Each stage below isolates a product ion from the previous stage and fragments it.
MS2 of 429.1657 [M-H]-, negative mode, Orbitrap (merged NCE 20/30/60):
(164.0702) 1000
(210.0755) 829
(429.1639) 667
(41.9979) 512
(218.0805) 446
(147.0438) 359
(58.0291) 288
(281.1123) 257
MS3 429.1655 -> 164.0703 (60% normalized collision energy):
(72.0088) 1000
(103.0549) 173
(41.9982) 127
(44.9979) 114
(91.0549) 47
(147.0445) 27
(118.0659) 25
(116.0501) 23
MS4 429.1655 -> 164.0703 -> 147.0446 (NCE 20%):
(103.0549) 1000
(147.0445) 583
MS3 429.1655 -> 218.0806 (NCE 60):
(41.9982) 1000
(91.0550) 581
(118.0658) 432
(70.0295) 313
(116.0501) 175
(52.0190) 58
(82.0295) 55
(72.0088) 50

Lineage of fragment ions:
C22H25N2O7- -(C10H13NO4)-> C12H12NO3-
{"formula": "C22H26N2O7", "smiles": "COc1cc(C(=O)NCCC(=O)NC(Cc2ccccc2)C(=O)O)cc(OC)c1OC"}
